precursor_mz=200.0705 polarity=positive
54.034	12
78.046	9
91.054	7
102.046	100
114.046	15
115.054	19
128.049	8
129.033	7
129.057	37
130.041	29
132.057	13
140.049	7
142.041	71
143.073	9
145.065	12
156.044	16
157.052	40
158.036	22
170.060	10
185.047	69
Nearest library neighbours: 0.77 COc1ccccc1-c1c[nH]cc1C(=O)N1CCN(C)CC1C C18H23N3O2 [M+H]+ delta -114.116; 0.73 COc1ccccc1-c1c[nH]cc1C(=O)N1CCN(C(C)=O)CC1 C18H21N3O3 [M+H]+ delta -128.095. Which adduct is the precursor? [M+H-H2O]+. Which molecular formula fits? C12H11NO3. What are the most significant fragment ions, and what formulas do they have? 185.047 C11H7NO2+; 170.060 C11H8NO+; 157.052 C10H7NO+; 156.044 C10H6NO+; 143.073 C10H9N+; 142.041 C10H6O+; 129.057 C9H7N+; 78.046 C6H6+. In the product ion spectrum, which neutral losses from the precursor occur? CH3 (a methyl radical) to 185.047; CH2O (formaldehyde) to 170.060. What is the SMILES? COc1ccccc1-c1c[nH]cc1C(=O)O. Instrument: Orbitrap ID-X. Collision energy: NCE 60%.
